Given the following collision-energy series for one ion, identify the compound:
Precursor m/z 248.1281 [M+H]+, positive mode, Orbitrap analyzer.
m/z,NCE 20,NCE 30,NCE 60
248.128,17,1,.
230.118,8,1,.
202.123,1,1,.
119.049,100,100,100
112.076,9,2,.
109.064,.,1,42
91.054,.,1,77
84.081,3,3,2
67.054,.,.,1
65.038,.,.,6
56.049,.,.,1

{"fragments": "119.049 C8H7O+; 91.054 C7H7+", "formula": "C14H17NO3", "smiles": "Cc1ccc(C(=O)N2CCCC(C(=O)O)C2)cc1"}
